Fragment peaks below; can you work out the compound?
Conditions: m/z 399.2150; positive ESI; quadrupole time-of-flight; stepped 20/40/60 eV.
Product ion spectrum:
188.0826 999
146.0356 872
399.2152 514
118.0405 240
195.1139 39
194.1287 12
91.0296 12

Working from [M+H]+: M = 399.2150 - 1.0073 = 398.2077 Da.
Formula: C20H26N6O3, +2.7 ppm, RDBE 11 (one of 79 candidates at 10 ppm).
The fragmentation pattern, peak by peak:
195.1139 C10H15N2O2+, loss of C10H12N4O
188.0826 C10H10N3O+, loss of C10H17N3O2
146.0356 C7H4N3O+, loss of C13H23N3O2
118.0405 C6H4N3+, loss of C14H23N3O3
Each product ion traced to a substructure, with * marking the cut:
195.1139 *CCCN1C(=O)NC2(CCCC2)C1=O
188.0826 *C(=O)c1cnc2c(cnn2C(C)C)c1
146.0356 *C(=O)c1cnc2c(cnn2*)c1
118.0405 *c1cnc2c(cnn2*)c1
Hit: N-(3-{2,4-dioxo-1,3-diazaspiro[4.4]nonan-3-yl}propyl)-1-(propan-2-yl)-1H-pyrazolo[3,4-b]pyridine-5-carboxamide, C20H26N6O3, CC(C)n1ncc2cc(C(=O)NCCCN3C(=O)NC4(CCCC4)C3=O)cnc21
